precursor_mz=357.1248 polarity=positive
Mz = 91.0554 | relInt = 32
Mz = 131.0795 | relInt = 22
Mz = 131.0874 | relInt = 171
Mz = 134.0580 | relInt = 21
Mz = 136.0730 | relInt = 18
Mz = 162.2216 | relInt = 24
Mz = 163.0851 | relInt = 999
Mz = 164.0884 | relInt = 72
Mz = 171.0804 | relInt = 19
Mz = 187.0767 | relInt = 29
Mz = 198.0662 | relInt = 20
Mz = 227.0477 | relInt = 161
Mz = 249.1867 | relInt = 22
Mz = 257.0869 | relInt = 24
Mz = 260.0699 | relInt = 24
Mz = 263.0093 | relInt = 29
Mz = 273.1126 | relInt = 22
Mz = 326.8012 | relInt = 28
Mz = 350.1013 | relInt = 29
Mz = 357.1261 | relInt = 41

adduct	[M+Na]+
neutral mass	334.1351
formula	C17H22N2O3S
groups	sulfone, benzene ring
smiles	C1Cc2ccccc2C(S(=O)(=O)Cc2noc(CCCC)n2)C1
instrument	Bruker timsTOF Pro 2
collision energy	20 eV
ccs	207.1
